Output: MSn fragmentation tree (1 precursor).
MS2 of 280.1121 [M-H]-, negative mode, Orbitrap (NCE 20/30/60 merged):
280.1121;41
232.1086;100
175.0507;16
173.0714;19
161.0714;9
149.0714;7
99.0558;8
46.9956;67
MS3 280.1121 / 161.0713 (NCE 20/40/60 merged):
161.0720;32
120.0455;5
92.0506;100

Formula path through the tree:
C13H18N3O2S-, minus C4H9NOS gives C9H9N2O-
1. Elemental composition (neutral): C13H19N3O2S
2. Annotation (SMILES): CNC(=O)c1cccc(NC(=O)C(N)CCSC)c1
